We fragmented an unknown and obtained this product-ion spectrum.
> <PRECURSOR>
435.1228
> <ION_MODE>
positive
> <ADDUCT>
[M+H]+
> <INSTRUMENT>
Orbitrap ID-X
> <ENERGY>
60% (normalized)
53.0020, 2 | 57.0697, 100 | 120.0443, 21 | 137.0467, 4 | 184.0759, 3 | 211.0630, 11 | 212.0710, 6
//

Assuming [M+H]+, subtracting the adduct gives 435.1228 - 1.0073 = 434.1155 Da for the neutral.
Taking C20H22N2O7S from the 133 candidates at 5 ppm (+1.7 ppm error, RDBE 11).
Here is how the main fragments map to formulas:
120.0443 C7H6NO+, loss of C13H17NO6S
57.0697 C4H9+, loss of C16H14N2O7S; butyl cation
Observed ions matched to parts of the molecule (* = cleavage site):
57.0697 *C(C)(C)C
Class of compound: Benzene and substituted derivatives / Benzoic acids and derivatives
Everything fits Sivelestat, C20H22N2O7S, SMILES CC(C)(C)C(=O)Oc1ccc(S(=O)(=O)Nc2ccccc2C(=O)NCC(=O)O)cc1.
